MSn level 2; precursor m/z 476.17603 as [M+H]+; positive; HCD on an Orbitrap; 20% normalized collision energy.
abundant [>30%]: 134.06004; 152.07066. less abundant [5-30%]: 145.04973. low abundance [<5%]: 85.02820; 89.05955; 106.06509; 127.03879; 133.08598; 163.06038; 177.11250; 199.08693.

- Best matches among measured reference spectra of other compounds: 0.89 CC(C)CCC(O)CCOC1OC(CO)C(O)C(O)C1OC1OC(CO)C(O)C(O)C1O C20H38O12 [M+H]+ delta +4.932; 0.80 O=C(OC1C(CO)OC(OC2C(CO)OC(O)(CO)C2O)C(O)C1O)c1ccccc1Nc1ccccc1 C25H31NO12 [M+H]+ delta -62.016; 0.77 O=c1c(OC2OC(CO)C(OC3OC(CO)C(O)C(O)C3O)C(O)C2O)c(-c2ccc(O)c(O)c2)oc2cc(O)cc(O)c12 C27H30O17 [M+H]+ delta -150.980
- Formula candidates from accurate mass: C20H29NO12 (-0.5 ppm), C15H30ClN5O10 (+1.3 ppm), C17H30ClN9OS2 (-3.3 ppm), C14H30F5N5O3S2 (-4.8 ppm); 132 CHNOPSFCl formulas within 5 ppm
- Molecular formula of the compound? C20H29NO12
- Fragment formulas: 152.07066 C8H10NO2+; 145.04973 C6H9O4+; 134.06004 C8H8NO+; 133.08598 C6H13O3+; 85.02820 C4H5O2+
- Which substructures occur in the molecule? amide, alcohol, glycoside, benzene ring
- Structure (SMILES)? NC(=O)C(OC1OC(COC2OC(CO)C(O)C(O)C2O)C(O)C(O)C1O)c1ccccc1
